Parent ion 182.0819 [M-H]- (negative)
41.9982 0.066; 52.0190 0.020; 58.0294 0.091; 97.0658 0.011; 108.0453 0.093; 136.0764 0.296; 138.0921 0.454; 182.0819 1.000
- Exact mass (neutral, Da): 183.0895
- Give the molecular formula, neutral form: C9H13NO3
- What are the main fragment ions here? 138.0921 C8H12NO-, 136.0764 C8H10NO-, 108.0453 C6H6NO-, 58.0294 C2H4NO-, 41.9982 CNO-
- Proposed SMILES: O=C1CC2CCC(C(=O)O)CC2N1
- Instrument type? Orbitrap ID-X, MSn scans merged into one pseudo-MS2
- CE: stepped or merged NCE 20/30/40/45/60
